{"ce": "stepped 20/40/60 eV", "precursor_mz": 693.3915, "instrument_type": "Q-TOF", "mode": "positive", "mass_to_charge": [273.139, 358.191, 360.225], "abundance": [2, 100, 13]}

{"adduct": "[2M+Na]+", "formula": "C18H26FN3O2", "rdbe": "7"}
